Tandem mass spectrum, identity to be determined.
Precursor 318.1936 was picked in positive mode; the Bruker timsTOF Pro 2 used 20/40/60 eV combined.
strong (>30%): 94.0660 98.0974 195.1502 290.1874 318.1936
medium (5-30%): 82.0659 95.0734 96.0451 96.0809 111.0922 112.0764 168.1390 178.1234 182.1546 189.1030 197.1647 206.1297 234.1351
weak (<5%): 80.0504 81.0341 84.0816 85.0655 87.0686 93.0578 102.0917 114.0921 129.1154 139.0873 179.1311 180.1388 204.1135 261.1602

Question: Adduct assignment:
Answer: [M+H]+
Question: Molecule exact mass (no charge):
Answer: 317.1852
Question: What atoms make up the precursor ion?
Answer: C16H24N5O2+
Question: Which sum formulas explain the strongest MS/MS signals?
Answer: 182.1546 C11H20NO+; 168.1390 C10H18NO+; 98.0974 C6H12N+; 96.0809 C6H10N+; 96.0451 C5H6NO+; 95.0734 C6H9N+; 94.0660 C6H8N+; 82.0659 C5H8N+
Question: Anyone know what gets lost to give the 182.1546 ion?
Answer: C5H4N4O
Question: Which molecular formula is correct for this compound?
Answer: C16H23N5O2
Question: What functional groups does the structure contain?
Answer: amide; piperidine; furan
Question: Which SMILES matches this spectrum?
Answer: CC(C)(C)C(=O)N1CCC(Cn2nnc(-c3ccco3)n2)CC1
